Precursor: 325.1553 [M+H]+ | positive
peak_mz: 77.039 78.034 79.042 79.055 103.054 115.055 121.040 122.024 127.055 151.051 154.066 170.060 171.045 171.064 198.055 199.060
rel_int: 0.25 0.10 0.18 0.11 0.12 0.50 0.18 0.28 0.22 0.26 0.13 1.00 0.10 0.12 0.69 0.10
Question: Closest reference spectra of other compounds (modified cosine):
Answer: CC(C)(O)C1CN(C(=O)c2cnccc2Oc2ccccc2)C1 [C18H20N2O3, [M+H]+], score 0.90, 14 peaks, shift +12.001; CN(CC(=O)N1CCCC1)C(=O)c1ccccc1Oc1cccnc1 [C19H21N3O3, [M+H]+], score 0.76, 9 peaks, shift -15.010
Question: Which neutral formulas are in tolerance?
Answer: C13H26Cl2N4O (-1.1 ppm), C19H20N2O3 (+1.9 ppm), C11H21F5N2O3 (+2.4 ppm), C12H25N2O6P (+9.3 ppm), C17H19F3N2O (+9.5 ppm); 42 CHNOPSFCl formulas within 10 ppm
Question: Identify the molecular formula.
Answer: C19H20N2O3
Question: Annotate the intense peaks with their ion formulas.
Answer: 198.055 C12H8NO2+, 170.060 C11H8NO+, 154.066 C11H8N+, 151.051 C7H7N2O2+, 122.024 C6H4NO2+, 121.040 C6H5N2O+, 79.042 C5H5N+, 77.039 C6H5+
Question: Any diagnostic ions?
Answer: 77.039 = phenyl
Question: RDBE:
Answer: 11
Question: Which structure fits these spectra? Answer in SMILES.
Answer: O=C(c1cnccc1Oc1ccccc1)N1CC(C2CCOC2)C1
Question: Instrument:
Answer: Bruker timsTOF Pro 2
Question: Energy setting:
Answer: 60 eV
Question: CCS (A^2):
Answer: 181.8
